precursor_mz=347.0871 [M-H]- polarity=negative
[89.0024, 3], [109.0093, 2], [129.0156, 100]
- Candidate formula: C14H18F2N2O4S
- What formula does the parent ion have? C14H17F2N2O4S-
- Total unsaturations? 6
- Enter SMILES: CS(=O)(=O)C1CCN(C(=O)NCCOc2ccc(F)cc2F)C1
- Instrument: Bruker timsTOF Pro 2
- Which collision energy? stepped 20/40/60 eV
- Collision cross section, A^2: 179.3
